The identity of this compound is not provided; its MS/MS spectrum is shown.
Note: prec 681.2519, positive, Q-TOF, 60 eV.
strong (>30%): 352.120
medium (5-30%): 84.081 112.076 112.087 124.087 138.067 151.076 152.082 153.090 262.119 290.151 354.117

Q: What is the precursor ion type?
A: [2M+Na]+
Q: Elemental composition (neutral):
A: C16H19N5OS
Q: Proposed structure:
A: C1CCCN(CSc2nnc(-c3cccnc3)n2CC=C)C1=O
Q: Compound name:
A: 1-({[4-(prop-2-en-1-yl)-5-(pyridin-3-yl)-4H-1,2,4-triazol-3-yl]sulfanyl}methyl)piperidin-2-one
